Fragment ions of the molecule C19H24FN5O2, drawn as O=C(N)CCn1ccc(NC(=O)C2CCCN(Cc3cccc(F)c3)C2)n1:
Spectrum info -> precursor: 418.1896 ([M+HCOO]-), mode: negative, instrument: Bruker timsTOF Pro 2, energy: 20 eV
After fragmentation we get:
301.148;341 [C16H18FN4O-]
301.152;101
302.164;35
372.185;1000 [C19H23FN5O2-]
